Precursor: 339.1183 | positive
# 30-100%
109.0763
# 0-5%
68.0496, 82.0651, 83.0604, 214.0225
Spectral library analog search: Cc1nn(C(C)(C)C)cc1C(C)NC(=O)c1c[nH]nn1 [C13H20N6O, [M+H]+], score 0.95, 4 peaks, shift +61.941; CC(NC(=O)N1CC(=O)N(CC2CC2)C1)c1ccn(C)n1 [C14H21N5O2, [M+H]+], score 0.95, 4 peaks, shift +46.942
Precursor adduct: [M+H]+
Exact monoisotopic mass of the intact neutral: 338.1103
Formula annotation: C14H13F3N6O
Fragment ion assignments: 214.0225 C8H3F3N3O+, 109.0763 C6H9N2+
Inferred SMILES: CC(NC(=O)c1cc2nccc(C(F)(F)F)n2n1)c1ccn(C)n1
Instrument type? Bruker timsTOF Pro 2
Energy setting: 40 eV
CCS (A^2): 173.9
